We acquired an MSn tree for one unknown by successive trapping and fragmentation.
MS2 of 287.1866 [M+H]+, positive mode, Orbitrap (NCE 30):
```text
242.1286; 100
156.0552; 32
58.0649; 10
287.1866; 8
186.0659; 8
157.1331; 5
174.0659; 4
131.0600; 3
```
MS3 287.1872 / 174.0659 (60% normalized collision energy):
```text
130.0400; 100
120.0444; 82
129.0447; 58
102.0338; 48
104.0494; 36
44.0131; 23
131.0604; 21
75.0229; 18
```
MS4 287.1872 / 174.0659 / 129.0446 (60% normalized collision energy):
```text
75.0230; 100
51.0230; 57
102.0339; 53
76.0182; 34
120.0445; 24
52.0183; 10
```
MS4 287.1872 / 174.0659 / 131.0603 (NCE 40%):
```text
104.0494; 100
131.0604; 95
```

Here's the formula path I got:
C16H23N4O+, minus C7H15N gives C9H8N3O+, minus CH3NO gives C8H5N2+
C16H23N4O+, minus C7H15N gives C9H8N3O+, minus CHNO gives C8H7N2+
FORMULA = C16H22N4O
SMILES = CC(C)C(CN(C)C)NC(=O)c1nncc2ccccc12
